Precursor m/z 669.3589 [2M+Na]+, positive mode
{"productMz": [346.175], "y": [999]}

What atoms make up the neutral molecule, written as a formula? C16H25N3O4. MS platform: Bruker timsTOF Pro 2. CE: 20/40/60 eV combined. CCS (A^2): 248.1.
